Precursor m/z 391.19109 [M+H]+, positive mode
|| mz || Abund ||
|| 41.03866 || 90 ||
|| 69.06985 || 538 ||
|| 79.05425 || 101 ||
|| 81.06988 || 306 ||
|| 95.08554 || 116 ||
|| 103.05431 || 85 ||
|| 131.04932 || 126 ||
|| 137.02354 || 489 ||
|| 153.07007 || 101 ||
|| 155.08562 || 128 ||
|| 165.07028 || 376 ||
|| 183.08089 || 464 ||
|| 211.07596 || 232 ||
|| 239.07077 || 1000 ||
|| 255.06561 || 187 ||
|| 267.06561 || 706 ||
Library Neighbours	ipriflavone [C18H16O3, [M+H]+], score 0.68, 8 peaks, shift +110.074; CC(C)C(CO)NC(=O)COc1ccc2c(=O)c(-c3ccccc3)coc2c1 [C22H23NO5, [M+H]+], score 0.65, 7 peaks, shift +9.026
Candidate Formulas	C10H28ClFN10OS (-0.7 ppm), C25H26O4 (+1.8 ppm), C12H29Cl2FN8O (+3.3 ppm), C23H31FS2 (-3.4 ppm); 45 CHNOPSFCl formulas within 5 ppm
Formula	C25H26O4
Fragments	267.06561 C16H11O4+; 255.06561 C15H11O4+; 239.07077 C15H11O3+; 211.07596 C14H11O2+; 155.08562 C12H11+; 81.06988 C6H9+; 79.05425 C6H7+; 69.06985 C5H9+
Diagnostic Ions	69.06985 = prenyl cation
Np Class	Shikimates and Phenylpropanoids; Isoflavonoids
Groups	phenol, benzene ring, prenyl
Name	Corylifol A
Smiles	CC(C)=CCCC(C)=CCc1cc(-c2coc3cc(O)ccc3c2=O)ccc1O
Instrument	Orbitrap ID-X
Collision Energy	NCE 60%
